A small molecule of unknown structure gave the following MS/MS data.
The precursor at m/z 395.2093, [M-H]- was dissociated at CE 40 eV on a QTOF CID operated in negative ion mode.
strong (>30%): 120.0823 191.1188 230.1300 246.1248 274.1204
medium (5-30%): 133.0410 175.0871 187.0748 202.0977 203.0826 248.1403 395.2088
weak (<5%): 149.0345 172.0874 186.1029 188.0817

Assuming [M-H]-, what neutral mass results? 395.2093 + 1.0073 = 396.2166 Da.
We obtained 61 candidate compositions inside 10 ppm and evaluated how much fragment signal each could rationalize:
C15H28N10OS -0.6 ppm, 100%
C22H28N4O3 +1.1 ppm, 100%
C19H29FN4O4 -1.8 ppm, 100%
C17H29ClN8O +3.3 ppm, 100%
C16H29N8O2P +3.7 ppm, 100%
Tied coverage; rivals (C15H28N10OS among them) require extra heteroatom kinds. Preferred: C22H28N4O3, +1.1 ppm, RDBE 11.
Product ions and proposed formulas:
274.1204 C14H16N3O3-, loss of C8H11N
246.1248 C13H16N3O2-, loss of C9H11NO
230.1300 C13H16N3O-, loss of C9H11NO2
191.1188 C11H15N2O-, loss of C11H12N2O2
120.0823 C8H10N-, loss of C14H17N3O3
Each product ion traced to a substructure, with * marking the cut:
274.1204 *C(=O)CNC(=O)c1ccc(N2CC(C)OC(C)C2)nc1
246.1248 *CNC(=O)c1ccc(N2CC(C)OC(C)C2)nc1
191.1188 *c1ccc(N2CC(C)OC(C)C2)nc1
120.0823 *Nc1ccccc1CC
Best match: 2-{[6-(2,6-dimethylmorpholin-4-yl)pyridin-3-yl]formamido}-N-(2-ethylphenyl)acetamide (C22H28N4O3), SMILES CCc1ccccc1NC(=O)CNC(=O)c1ccc(N2CC(C)OC(C)C2)nc1
